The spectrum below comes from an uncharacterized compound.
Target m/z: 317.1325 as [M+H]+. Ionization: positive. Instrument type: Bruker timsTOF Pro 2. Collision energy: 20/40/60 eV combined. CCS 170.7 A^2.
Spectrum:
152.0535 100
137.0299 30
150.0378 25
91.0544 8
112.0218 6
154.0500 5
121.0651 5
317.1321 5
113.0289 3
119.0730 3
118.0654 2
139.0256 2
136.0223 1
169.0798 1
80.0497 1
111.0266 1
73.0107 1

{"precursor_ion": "C17H21N2O2S+", "fragments": "152.0535 C8H10NS+, 150.0378 C8H8NS+, 137.0299 C7H7NS+, 112.0218 C5H6NS+, 91.0544 C7H7+", "diagnostic_ions": "91.0544 = benzyl/tropylium", "formula": "C17H20N2O2S", "smiles": "COc1ccccc1CC(=O)NC(c1nc(C)cs1)C1CC1"}
